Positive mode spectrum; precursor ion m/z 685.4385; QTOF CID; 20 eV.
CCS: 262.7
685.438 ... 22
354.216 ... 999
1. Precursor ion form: [2M+Na]+
2. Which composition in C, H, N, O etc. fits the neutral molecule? C19H29N3O2
3. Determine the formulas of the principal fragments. 354.216 C19H29N3NaO2+
